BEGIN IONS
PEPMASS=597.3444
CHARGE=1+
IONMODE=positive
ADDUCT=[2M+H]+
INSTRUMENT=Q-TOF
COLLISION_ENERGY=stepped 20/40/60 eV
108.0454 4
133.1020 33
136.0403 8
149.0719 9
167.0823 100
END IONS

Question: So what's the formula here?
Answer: C18H22N2O2
Question: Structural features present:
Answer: amide; benzene ring; pyridine
Question: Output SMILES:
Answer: Cc1cc(O)nc(C(=O)N(C)C(C)c2ccc(C)cc2C)c1
